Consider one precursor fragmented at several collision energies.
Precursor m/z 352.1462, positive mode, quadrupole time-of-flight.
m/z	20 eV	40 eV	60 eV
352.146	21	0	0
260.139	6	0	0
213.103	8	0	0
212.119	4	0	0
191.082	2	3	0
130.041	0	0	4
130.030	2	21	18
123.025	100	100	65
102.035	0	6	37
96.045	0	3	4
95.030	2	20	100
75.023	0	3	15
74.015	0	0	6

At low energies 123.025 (C7H4FO+) dominates the spectrum; 95.030 (C6H4F+) does so at high energies.
Question: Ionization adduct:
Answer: [M+H]+
Question: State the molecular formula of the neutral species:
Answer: C20H18FN3O2
Question: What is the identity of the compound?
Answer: N-[1-(3-cyanobenzoyl)piperidin-4-yl]-4-fluorobenzamide
Question: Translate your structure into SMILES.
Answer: N#Cc1cccc(C(=O)N2CCC(NC(=O)c3ccc(F)cc3)CC2)c1
